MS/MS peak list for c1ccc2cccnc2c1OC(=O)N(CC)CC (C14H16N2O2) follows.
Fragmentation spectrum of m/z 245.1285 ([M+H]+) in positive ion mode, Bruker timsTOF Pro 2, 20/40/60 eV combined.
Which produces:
# mass,Intensity,label
100.0763,100,C5H10NO+
172.0403,20,C10H6NO2+
72.0455,16,C3H6NO+
128.0502,7,C9H6N+
245.1297,5,C14H17N2O2+
